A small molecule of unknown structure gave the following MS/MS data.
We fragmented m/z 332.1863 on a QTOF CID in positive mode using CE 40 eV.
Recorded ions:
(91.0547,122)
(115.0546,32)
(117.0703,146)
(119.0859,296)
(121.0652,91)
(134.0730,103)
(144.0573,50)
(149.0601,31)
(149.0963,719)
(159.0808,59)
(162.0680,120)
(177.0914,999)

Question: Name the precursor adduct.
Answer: [M+H]+
Question: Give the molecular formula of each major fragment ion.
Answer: 177.0914 C11H13O2+; 162.0680 C10H10O2+; 149.0963 C10H13O+; 134.0730 C9H10O+; 121.0652 C8H9O+; 119.0859 C9H11+; 117.0703 C9H9+; 91.0547 C7H7+
Question: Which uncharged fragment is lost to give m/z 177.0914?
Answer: C8H13NO2
Question: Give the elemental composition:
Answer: C19H25NO4
Question: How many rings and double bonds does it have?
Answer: 8
Question: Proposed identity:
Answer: [(furan-2-yl)methyl][(5-methoxy-2-methyl-2,3-dihydro-1-benzofuran-7-yl)methyl](2-methoxyethyl)amine
Question: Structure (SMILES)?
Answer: COCCN(Cc1ccco1)Cc1cc(OC)cc2c1OC(C)C2
